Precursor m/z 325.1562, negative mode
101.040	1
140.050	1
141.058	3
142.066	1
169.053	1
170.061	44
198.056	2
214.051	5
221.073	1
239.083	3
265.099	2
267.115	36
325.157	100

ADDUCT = [M-H]-
NEUTRAL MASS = 326.1630
FORMULA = C19H22N2O3
FRAGMENTS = 267.115 C16H15N2O2-, 214.051 C12H8NO3-, 170.061 C11H8NO-
GROUPS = amide, alcohol, benzene ring, pyridine, pyrrolidine
SMILES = CC(C)(O)C1CCCN1C(=O)c1ccc(-c2ccccc2)[nH]c1=O
INSTRUMENT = Bruker timsTOF Pro 2
COLLISION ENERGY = 20/40/60 eV combined
CCS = 183.3
